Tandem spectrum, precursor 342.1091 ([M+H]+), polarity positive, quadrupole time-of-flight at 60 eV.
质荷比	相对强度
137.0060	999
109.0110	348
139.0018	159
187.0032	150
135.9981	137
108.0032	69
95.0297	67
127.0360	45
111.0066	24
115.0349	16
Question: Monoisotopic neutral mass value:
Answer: 341.1010
Question: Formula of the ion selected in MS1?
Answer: C15H18F2N3O2S+
Question: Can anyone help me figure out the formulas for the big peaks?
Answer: 187.0032 C8H5F2OS+, 139.0018 C7H4FS+, 137.0060 C7H5OS+, 109.0110 C6H5S+
Question: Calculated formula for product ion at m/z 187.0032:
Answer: C8H5F2OS+
Question: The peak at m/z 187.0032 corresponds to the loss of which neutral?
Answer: C7H13N3O
Question: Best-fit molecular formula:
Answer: C15H17F2N3O2S
Question: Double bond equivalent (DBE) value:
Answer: 8
Question: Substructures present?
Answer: amide; urea; thioether; benzene ring; piperidine
Question: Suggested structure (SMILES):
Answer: C12CCN(C(=O)c3ccc(SC(F)F)cc3)CC1NC(=O)N2C
